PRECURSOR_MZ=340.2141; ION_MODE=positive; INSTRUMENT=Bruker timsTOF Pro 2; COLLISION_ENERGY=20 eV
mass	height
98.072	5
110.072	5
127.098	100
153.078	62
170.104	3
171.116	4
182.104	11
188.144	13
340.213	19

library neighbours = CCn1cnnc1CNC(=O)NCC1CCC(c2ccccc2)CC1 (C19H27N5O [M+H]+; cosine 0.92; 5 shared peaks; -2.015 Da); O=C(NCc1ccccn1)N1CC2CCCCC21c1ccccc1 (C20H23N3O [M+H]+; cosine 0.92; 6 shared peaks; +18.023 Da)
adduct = [M+H]+
formula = C19H25N5O
fragments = 188.144 C13H18N+, 182.104 C7H12N5O+, 171.116 C13H15+, 170.104 C6H12N5O+, 153.078 C6H9N4O+, 127.098 C5H11N4+, 110.072 C5H8N3+, 98.072 C4H8N3+
smiles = C(NC(=O)N1CC2CCCCC21c1ccccc1)c1nncn1CC
